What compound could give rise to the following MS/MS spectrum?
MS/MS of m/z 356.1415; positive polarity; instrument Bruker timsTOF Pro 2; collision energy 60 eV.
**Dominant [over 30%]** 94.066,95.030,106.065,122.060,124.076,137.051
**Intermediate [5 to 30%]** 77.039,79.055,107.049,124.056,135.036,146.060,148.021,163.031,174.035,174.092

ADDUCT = [M+H]+
NEUTRAL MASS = 355.1332
PRECURSOR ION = C19H19FN3O3+
FRAGMENTS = 174.092 C11H12NO+, 137.051 C7H6FN2+, 124.076 C7H10NO+, 122.060 C7H8NO+, 106.065 C7H8N+, 95.030 C6H4F+, 94.066 C6H8N+, 77.039 C6H5+
DIAGNOSTIC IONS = 77.039 = phenyl
FORMULA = C19H18FN3O3
RDBE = 12
GROUPS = amide; phenol; benzene ring; aryl fluoride
SMILES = Cc1ccc(NC(=O)CCCc2nc(-c3ccc(F)cc3)no2)c(O)c1
NAME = 4-[3-(4-fluorophenyl)-1,2,4-oxadiazol-5-yl]-N-(2-hydroxy-4-methylphenyl)butanamide
